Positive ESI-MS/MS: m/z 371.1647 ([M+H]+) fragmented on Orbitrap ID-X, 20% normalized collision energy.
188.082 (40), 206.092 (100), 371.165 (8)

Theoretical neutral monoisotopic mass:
370.1576
What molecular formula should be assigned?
C18H22N6OS
In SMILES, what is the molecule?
c1csc(N2CCC(NC(=O)c3c(C)nn4c(C)cc(C)nc34)CC2)n1
